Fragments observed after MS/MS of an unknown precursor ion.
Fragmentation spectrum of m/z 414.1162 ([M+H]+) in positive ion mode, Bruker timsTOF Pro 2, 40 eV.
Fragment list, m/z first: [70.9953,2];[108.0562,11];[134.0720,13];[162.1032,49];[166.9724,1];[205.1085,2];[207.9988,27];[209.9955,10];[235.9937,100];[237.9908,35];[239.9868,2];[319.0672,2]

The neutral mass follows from [M+H]+ as 414.1162 - 1.0073 = 413.1089 Da.
Of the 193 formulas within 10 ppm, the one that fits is C20H20ClN5OS (+2.9 ppm, RDBE 13).
Which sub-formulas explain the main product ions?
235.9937 C11H7ClNOS+, loss of C9H14N4
207.9988 C10H7ClNS+, loss of C10H14N4O
162.1032 C9H12N3+, loss of C11H9ClN2OS
134.0720 C7H8N3+, loss of C13H13ClN2OS
108.0562 C5H6N3+, loss of C15H15ClN2OS
Each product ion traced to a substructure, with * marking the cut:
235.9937 *C(=O)c1sc(-c2cccc(Cl)c2)nc1C
207.9988 *c1sc(-c2cccc(Cl)c2)nc1C
162.1032 *C1CCCN(c2ncccn2)C1
Here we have 2-(3-chlorophenyl)-4-methyl-N-[1-(pyrimidin-2-yl)piperidin-3-yl]-1,3-thiazole-5-carboxamide, C20H20ClN5OS, whose SMILES is Cc1nc(-c2cccc(Cl)c2)sc1C(=O)NC1CCCN(c2ncccn2)C1.
